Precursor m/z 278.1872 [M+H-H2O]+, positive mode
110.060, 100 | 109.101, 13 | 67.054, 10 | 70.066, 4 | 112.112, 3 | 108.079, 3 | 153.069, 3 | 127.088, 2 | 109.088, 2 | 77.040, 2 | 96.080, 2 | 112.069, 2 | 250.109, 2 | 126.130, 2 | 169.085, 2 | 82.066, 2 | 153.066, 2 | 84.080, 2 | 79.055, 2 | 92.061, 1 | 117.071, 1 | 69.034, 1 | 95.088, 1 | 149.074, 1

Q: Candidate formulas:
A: C8H25N9OS (+0.7 ppm), C12H26FN3O4 (-0.8 ppm), C15H25N3O3 (+3.0 ppm), C14H30ClNO3 (-3.2 ppm), C13H27F2N3S (+3.8 ppm); 14 CHNOPSFCl formulas within 10 ppm
Q: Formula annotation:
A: C15H25N3O3
Q: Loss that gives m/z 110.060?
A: C9H16N2O
Q: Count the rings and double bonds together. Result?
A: 5
Q: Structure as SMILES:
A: Cc1nc(CNC(=O)NC2CC(C)(C)OC2(C)C)oc1C
Q: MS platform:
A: Bruker timsTOF Pro 2
Q: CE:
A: 40 eV
Q: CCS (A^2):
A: 166.7
